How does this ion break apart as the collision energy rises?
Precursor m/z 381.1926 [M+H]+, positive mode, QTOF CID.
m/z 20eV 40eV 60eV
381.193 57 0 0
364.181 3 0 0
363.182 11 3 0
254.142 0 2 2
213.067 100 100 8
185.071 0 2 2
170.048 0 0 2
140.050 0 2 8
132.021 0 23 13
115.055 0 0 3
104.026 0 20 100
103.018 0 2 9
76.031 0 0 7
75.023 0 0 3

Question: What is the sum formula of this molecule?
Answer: C21H24N4O3
Question: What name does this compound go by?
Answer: 4-{1-[4-(3-cyclopropyl-1,2,4-oxadiazol-5-yl)benzoyl]piperidin-2-yl}pyrrolidin-2-one
Question: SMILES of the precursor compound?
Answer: O=C1CC(C2CCCCN2C(=O)c2ccc(-c3nc(C4CC4)no3)cc2)CN1
